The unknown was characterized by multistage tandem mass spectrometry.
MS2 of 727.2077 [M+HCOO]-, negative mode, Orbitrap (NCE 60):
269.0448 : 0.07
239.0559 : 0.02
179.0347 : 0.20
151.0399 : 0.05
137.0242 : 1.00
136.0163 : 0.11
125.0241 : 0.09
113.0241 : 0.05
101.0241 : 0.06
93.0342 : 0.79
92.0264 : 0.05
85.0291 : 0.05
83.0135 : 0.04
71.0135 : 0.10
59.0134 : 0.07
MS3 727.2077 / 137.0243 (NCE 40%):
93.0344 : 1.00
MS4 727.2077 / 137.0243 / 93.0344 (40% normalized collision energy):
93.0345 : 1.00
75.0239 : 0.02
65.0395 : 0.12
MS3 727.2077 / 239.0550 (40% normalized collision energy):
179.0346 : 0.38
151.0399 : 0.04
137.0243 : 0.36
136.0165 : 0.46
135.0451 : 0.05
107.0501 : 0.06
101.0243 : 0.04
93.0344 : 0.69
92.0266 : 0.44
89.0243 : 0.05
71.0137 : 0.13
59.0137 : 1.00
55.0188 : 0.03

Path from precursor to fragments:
C32H39O19-, minus C25H34O16 gives C7H5O3-, minus CO2 gives C6H5O-
C32H39O19-, minus C21H28O13 gives C11H11O6-
- So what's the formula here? C31H38O17
- Class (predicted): Cinnamic acids and derivatives / Hydroxycinnamic acids and derivatives
- What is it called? Tenuifoliside A
- Structure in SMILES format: COc1cc(C=CC(=O)OC2C(O)C(CO)OC2(CO)OC2OC(COC(=O)c3ccc(O)cc3)C(O)C(O)C2O)cc(OC)c1OC
